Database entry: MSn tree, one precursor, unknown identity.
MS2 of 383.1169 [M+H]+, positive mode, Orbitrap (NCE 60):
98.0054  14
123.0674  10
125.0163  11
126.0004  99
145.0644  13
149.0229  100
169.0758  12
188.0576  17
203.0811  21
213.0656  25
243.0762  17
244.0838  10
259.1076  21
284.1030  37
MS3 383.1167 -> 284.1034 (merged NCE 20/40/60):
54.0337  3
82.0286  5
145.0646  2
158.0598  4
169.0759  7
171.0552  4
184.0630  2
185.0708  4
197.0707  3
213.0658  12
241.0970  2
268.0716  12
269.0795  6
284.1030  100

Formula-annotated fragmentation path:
C19H19N4O3S+ -(C4H5NS)-> C15H14N3O3+
1. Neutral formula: C19H18N4O3S
2. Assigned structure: COc1ccccc1-c1ccc(=O)n(C2CN(C(=O)c3scnc3C)C2)n1
